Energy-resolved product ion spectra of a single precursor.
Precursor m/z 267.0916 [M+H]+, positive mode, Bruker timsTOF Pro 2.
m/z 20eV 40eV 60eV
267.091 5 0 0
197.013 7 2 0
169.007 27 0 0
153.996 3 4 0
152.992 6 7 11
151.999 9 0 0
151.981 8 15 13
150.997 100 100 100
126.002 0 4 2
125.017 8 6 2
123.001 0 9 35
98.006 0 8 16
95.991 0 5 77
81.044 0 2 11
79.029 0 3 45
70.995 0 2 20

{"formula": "C11H14N4O2S", "smiles": "CC(C)(C)COC(=O)c1sccc1-n1cnnn1"}
